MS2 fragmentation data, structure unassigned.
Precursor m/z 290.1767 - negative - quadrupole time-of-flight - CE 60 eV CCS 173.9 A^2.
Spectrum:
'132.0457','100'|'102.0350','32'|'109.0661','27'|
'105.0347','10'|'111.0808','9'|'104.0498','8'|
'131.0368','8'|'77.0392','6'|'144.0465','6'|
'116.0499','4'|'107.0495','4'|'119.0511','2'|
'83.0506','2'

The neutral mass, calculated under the [M-H]- assumption, is 290.1767 + 1.0073 = 291.1840 Da.
Even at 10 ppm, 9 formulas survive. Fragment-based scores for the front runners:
C10H25N7OS -0.5 ppm, 22%
C17H25NO3 +1.8 ppm, 100%
C15H22FN5 -6.7 ppm, 96%
C10H22FN7O2 +7.1 ppm, 25%
Peak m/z 144.0465 is consistent with C9H6NO-, a subformula of C17H25NO3 but not of C15H22FN5.
Scoring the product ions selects C17H25NO3 (mass error +1.8 ppm, RDBE 6).
Diagnostic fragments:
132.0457 C8H6NO-, loss of C9H18O2
131.0368 C8H5NO-, loss of C9H19O2
111.0808 C7H11O-, loss of C10H13NO2
109.0661 C7H9O-, loss of C10H15NO2
105.0347 C7H5O-, loss of C10H19NO2
104.0498 C7H6N-, loss of C10H18O3
102.0350 C7H4N-, loss of C10H20O3
Cleaved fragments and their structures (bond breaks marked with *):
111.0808 *C1(C)CCCCC1O
Record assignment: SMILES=COCc1ccccc1C(=O)NCC1(C)CCCCC1O; formula=C17H25NO3
